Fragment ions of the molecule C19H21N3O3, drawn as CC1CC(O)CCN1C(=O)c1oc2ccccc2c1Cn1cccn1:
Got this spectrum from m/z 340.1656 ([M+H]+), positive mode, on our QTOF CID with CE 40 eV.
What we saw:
- Abundant, over 30%: 131.0500 [C9H7O+] 159.0448 [C10H7O2+] 186.0558 [C11H8NO2+] 272.1288 [C16H18NO3+]
- Less abundant, 5 to 30%: 197.0727 [C12H9N2O+] 225.0678 [C13H9N2O2+]
- Low abundance, up to 5%: 103.0548 [C8H7+] 173.0973 174.0558 [C10H8NO2+] 226.1237 [C15H16NO+] 254.1179 [C16H16NO2+]
